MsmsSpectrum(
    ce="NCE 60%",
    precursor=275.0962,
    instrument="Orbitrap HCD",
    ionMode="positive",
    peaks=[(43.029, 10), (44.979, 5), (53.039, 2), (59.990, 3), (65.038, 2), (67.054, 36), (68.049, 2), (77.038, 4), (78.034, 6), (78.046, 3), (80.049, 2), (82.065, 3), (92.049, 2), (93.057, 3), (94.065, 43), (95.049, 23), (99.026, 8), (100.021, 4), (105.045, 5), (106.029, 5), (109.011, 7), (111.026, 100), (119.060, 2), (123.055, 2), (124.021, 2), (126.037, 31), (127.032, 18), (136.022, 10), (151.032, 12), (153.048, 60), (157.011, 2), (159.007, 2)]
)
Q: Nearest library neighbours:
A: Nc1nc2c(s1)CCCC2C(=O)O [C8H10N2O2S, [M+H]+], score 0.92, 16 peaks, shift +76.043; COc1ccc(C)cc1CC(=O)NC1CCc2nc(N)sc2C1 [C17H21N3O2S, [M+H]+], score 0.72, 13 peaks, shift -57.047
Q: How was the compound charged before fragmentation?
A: [M+H]+
Q: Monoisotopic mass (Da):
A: 274.0888
Q: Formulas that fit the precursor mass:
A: C13H20ClO2P (-0.1 ppm), C13H14N4OS (+0.3 ppm), C14H20Cl2O (-0.7 ppm), C12H16ClFN2O2 (+1.8 ppm), C8H9F3N8 (-4.8 ppm); 16 CHNOPSFCl formulas within 5 ppm
Q: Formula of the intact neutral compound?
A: C13H14N4OS
Q: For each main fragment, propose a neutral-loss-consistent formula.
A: 153.048 C7H9N2S+; 127.032 C5H7N2S+; 126.037 C6H8NS+
Q: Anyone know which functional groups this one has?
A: amide, pyridine, thiazole
Q: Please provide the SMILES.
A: Nc1nc2c(s1)CC(NC(=O)c1ccncc1)CC2
